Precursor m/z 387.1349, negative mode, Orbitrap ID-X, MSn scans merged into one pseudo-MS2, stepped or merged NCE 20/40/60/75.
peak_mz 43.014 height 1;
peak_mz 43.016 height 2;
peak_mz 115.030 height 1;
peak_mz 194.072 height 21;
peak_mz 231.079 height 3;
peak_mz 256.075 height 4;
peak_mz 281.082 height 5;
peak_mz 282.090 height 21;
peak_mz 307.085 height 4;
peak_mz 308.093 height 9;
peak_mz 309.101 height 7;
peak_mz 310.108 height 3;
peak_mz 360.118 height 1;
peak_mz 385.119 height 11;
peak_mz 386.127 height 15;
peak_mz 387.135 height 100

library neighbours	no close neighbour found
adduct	[M-H]-
candidate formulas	C12H25FN4O7S (-1.6 ppm), C17H26Cl2N4O2 (-2.8 ppm), C18H29ClN2OS2 (+3.1 ppm), C24H16N6 (-3.8 ppm); 66 CHNOPSFCl formulas within 5 ppm
formula	C24H16N6
name	Ridinilazole
smiles	c1cc(-c2nc3ccc(-c4ccc5nc(-c6ccncc6)[nH]c5c4)cc3[nH]2)ccn1
